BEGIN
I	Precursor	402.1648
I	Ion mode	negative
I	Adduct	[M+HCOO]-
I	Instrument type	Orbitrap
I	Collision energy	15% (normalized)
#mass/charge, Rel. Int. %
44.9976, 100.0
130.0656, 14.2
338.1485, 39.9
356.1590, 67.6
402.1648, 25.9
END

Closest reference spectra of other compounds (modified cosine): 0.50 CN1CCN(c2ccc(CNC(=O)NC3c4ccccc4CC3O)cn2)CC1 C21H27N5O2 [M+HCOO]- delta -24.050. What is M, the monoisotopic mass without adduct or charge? 357.1664. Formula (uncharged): C17H22F3N3O2. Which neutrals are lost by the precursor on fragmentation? CH2O2 (formic acid from the adduct) to 356.1590. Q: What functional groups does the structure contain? alcohol; tertiary amine; urea; benzene ring; pyrrolidine; trifluoromethyl. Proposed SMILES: O=C(NCC1CCN(CC(F)(F)F)C1)NC1c2ccccc2CC1O.
